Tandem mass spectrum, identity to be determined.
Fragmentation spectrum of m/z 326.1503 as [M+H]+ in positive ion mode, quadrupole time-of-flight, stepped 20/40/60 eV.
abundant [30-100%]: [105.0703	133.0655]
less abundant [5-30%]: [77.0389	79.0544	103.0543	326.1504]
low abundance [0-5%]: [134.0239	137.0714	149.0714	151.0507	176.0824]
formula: C18H19N3O3
smiles: Cc1cc(C)cc(C(=O)N2CC3CC2C3c2ocnc2C(N)=O)c1
